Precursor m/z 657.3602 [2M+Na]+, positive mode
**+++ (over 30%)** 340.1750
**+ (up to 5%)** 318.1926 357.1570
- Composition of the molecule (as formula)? C16H23N5O2
- Assign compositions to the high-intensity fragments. 340.1750 C16H23N5NaO2+
- Compute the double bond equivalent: 8
- Which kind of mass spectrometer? Bruker timsTOF Pro 2
- Which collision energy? 20/40/60 eV combined
- Collision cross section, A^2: 253.5
